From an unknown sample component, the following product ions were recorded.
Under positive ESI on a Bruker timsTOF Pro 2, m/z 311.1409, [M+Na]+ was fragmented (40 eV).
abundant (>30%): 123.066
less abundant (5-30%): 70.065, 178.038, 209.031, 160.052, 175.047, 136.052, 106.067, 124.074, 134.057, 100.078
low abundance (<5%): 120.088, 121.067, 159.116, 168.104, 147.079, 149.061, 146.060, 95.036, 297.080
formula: C13H24N2O3S
smiles: CC(C(=O)N(C)C)S(=O)(=O)N1CCC(CC2CC2)C1
